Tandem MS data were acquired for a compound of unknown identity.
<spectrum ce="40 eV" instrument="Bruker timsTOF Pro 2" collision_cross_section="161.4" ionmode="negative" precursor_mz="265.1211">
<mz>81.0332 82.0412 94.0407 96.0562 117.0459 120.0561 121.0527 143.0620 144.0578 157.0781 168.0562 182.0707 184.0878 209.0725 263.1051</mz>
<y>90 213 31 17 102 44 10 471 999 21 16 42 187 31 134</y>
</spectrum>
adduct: [M-H]-
formula: C14H14N6
groups: benzene ring
smiles: c1ccc2nc(NC3CCc4ncnn4C3)cnc2c1
